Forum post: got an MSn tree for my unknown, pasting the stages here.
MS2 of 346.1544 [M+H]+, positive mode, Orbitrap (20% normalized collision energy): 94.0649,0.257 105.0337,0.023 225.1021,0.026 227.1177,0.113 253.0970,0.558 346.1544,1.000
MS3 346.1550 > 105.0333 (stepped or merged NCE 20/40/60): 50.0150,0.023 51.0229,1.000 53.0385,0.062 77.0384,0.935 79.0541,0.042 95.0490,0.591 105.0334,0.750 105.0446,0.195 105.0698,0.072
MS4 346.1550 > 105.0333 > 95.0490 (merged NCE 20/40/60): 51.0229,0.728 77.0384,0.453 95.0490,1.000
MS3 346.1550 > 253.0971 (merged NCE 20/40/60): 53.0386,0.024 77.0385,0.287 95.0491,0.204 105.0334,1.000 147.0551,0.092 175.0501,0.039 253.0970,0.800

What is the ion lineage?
C21H20N3O2+ -(C14H15N3O)-> C7H5O+
C21H20N3O2+ -(C6H7N)-> C15H13N2O2+
1. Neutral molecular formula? C21H19N3O2
2. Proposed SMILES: Cc1cc(NC(=O)Nc2ccccc2)ccc1NC(=O)c1ccccc1
